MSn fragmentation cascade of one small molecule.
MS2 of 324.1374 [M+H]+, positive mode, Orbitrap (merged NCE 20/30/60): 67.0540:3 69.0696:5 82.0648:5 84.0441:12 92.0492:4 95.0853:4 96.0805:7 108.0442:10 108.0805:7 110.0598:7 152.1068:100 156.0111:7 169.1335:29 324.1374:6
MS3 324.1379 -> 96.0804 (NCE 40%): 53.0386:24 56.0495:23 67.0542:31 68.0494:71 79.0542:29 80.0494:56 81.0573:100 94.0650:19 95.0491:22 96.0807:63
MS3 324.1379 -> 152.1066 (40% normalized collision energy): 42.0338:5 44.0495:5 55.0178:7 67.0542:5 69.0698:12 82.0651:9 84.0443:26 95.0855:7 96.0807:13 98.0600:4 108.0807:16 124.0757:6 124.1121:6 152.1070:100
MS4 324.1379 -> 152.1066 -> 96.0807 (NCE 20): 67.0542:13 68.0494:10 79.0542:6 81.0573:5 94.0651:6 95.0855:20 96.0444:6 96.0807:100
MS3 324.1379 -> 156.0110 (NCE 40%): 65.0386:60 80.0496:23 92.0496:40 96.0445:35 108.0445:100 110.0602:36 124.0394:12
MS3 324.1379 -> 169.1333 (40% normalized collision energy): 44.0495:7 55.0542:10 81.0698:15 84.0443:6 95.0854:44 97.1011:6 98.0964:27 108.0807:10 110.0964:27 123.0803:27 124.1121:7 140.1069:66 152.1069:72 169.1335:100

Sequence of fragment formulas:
C15H22N3O3S+ -(C9H12N2O3S)-> C6H10N+
C15H22N3O3S+ -(C6H8N2O2S)-> C9H14NO+ -(C3H4O)-> C6H10N+
C15H22N3O3S+ -(C9H16N2O)-> C6H6NO2S+
C15H22N3O3S+ -(C6H5NO2S)-> C9H17N2O+
Molecular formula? C15H21N3O3S. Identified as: rac-(1R,2S)-2-(piperidin-4-yl)-N-[(pyridin-2-yl)methanesulfonyl]cyclopropane-1-carboxamide. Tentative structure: S(=O)(=O)(Cc1ccccn1)NC(=O)C1CC1C1CCNCC1.
